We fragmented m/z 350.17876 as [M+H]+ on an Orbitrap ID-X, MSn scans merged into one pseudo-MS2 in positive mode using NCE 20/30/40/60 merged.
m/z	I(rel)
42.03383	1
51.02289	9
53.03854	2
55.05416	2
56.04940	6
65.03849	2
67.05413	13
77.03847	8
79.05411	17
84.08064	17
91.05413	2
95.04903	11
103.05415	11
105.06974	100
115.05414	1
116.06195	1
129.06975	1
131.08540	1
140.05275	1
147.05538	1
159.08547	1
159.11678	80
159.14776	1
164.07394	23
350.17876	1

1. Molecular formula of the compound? C19H27NO3S
2. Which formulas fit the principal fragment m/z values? 164.07394 C6H14NO2S+, 159.11678 C12H15+, 105.06974 C8H9+, 103.05415 C8H7+, 95.04903 C6H7O+, 84.08064 C5H10N+, 79.05411 C6H7+, 67.05413 C5H7+
3. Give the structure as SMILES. Cc1cccc(C2(C(=O)N3CCCC(S(C)(=O)=O)C3)CCCC2)c1
